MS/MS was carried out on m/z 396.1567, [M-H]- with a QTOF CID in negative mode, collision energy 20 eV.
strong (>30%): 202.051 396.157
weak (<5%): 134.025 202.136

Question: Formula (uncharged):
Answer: C21H23N3O5
Question: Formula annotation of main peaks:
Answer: 202.051 C11H8NO3-
Question: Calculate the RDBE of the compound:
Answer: 12
Question: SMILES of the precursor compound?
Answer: O=C(Nc1cccc(OCC(=O)N2CCCC2C(=O)NC2CC2)c1)c1ccco1
